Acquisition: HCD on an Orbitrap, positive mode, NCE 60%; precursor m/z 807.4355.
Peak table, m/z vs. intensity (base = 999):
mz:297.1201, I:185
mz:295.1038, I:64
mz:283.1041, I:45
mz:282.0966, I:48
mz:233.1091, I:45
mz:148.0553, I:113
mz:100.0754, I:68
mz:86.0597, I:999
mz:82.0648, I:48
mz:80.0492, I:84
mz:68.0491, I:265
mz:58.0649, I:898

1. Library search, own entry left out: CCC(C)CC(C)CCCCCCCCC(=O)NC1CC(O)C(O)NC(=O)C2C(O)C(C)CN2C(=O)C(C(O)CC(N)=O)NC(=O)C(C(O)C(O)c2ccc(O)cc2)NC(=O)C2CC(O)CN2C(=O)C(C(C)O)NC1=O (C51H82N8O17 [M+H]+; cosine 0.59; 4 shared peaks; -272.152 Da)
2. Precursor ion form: [M+H]+
3. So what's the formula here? C42H56F2N8O6
4. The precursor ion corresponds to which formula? C42H57F2N8O6+
5. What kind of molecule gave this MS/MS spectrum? Organic acids and derivatives > Carboxylic acids and derivatives > Amino acids, peptides, and analogues
6. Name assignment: Birinapant
7. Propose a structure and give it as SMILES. CCC(NC(=O)C(C)NC)C(=O)N1CC(O)CC1Cc1c(-c2[nH]c3cc(F)ccc3c2CC2CC(O)CN2C(=O)C(CC)NC(=O)C(C)NC)[nH]c2cc(F)ccc12
